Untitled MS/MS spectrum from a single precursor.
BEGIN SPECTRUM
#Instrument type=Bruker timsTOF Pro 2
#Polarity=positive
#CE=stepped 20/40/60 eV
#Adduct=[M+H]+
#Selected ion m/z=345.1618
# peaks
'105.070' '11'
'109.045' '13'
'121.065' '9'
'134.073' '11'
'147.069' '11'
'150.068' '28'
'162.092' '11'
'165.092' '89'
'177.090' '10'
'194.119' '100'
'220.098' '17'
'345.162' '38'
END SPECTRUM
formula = C19H21FN2O3
smiles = COc1cc2c(cc1OC)CN(C(=O)NCc1cccc(F)c1)CC2
name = N-[(3-fluorophenyl)methyl]-6,7-dimethoxy-1,2,3,4-tetrahydroisoquinoline-2-carboxamide
